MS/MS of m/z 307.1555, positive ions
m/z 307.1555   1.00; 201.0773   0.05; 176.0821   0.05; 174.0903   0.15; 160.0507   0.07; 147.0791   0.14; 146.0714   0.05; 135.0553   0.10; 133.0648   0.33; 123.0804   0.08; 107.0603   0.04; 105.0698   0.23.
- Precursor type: [M+H]+
- So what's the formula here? C18H18N4O
- What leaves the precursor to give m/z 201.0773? C8H10
- Structure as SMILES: Cc1ccc(C)c(C(=O)Nc2ccc(-n3ccnc3C)nc2)c1
- MS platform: Orbitrap ID-X
- Which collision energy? NCE 20/60 merged
